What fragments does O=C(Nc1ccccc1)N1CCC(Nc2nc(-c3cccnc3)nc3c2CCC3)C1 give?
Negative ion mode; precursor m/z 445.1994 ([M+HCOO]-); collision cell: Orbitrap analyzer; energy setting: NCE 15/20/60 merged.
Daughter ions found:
>30%: m/z 92.0500 [C6H6N-]	399.1939 [C23H23N6O-]
5-30%: m/z 44.9977	306.1357 [C17H16N5O-]
<5%: m/z 41.9981 [CNO-]	211.0984 [C12H11N4-]
